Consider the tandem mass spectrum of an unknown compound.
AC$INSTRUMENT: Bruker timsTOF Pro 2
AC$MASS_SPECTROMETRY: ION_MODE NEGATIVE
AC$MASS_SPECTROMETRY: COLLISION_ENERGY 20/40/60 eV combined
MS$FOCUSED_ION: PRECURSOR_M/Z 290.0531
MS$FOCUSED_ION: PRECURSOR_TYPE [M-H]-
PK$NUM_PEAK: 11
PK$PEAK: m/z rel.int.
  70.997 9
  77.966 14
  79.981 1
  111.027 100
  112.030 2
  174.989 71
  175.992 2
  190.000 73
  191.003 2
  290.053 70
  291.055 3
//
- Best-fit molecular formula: C11H17NO4S2
- Please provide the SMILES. Cc1cc(C)c(S(=O)(=O)NC(C(=O)O)C(C)C)s1
